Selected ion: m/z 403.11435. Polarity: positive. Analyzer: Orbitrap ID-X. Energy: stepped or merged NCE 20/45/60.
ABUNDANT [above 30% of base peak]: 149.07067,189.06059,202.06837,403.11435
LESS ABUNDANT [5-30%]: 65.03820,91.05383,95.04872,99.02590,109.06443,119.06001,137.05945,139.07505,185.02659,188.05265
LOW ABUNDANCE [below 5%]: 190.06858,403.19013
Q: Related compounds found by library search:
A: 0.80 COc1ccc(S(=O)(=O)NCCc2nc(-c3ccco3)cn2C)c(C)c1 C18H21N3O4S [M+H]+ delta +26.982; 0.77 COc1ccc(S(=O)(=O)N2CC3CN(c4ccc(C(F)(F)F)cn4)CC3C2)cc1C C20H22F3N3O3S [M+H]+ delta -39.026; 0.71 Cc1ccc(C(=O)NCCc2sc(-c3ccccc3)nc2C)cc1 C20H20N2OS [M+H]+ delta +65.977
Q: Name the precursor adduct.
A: [M+H]+
Q: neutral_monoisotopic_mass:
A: 402.1072
Q: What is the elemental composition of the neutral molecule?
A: C20H22N2O3S2
Q: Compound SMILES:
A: COc1ccc(S(=O)(=O)NCCc2sc(-c3ccccc3)nc2C)cc1C
